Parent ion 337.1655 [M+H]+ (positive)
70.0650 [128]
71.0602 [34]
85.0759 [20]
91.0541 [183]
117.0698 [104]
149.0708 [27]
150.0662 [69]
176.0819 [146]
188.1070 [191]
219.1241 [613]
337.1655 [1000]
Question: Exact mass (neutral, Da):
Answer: 336.1586
Question: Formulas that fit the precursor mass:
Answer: C11H24N6O4S (+0.7 ppm), C19H20N4O2 (-1.2 ppm), C10H22FN8O2P (-1.5 ppm), C13H25ClF4N2O (-2.8 ppm), C12H17FN10O (+3.4 ppm); 22 CHNOPSFCl formulas within 5 ppm
Question: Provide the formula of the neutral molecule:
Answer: C19H20N4O2
Question: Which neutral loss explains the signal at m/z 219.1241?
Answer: C8H6O
Question: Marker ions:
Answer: 91.0541 = benzyl/tropylium
Question: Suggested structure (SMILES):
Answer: Cc1ccc2oc(N3CCN(C(=O)Cc4ccccc4)CC3)nc2n1
Question: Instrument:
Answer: Orbitrap ID-X
Question: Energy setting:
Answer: stepped or merged NCE 20/45/60
